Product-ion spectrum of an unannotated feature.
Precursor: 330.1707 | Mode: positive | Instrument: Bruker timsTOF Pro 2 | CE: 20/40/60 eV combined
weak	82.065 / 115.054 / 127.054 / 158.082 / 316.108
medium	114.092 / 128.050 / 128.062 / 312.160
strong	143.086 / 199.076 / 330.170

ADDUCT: [M+H]+
PRECURSOR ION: C19H24NO4+
FRAGMENTS: 199.076 C13H11O2+; 143.086 C11H11+; 128.062 C10H8+
FORMULA: C19H23NO4
GROUPS: amide, alcohol, methoxy, benzene ring, pyrrolidine, furan
NAME: [(2S,4S)-1-[5-(4-ethylphenyl)furan-2-carbonyl]-4-methoxypyrrolidin-2-yl]methanol
SMILES: CCc1ccc(-c2ccc(C(=O)N3CC(OC)CC3CO)o2)cc1
